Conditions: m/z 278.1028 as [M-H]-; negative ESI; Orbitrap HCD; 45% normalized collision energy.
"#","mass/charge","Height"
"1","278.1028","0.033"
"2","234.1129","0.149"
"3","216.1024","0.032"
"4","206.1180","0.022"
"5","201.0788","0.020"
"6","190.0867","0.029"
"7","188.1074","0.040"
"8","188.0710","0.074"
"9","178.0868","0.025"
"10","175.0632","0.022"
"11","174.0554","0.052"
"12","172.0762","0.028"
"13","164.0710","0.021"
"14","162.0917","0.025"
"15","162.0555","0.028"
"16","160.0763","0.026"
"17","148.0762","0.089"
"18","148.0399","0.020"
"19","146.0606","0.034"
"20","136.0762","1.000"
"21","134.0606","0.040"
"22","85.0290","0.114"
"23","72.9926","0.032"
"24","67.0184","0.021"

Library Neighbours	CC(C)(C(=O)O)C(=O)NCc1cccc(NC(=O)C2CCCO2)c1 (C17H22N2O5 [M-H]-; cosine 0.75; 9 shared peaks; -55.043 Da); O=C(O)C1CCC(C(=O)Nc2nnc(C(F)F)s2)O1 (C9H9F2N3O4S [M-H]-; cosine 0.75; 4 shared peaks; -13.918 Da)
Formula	C14H17NO5
Smiles	Cc1ccc(NC(=O)C2CCC(C(=O)O)O2)c(C)c1O
Name	rac-(2R,5S)-5-[(3-hydroxy-2,4-dimethylphenyl)carbamoyl]oxolane-2-carboxylic acid
